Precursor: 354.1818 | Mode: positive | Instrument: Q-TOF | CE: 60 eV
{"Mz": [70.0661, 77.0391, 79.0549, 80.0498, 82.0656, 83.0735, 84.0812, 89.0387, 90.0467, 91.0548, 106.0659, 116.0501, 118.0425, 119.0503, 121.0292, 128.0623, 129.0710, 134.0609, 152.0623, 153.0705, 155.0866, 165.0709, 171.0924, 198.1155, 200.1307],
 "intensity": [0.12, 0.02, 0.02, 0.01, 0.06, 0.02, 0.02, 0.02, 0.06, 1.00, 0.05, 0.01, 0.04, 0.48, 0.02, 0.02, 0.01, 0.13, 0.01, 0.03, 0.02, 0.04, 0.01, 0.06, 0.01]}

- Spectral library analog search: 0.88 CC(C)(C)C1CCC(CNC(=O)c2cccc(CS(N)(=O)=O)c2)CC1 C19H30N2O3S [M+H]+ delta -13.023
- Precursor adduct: [M+H]+
- Formula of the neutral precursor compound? C20H23N3O3
- Give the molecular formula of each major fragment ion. 134.0609 C8H8NO+, 119.0503 C8H7O+, 91.0548 C7H7+, 82.0656 C5H8N+, 70.0661 C4H8N+
- Functional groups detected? amide, primary amine, benzene ring, pyrrolidine
- Structure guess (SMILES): NCC1CCCN1C(=O)c1cccc(COc2ccccc2C(N)=O)c1
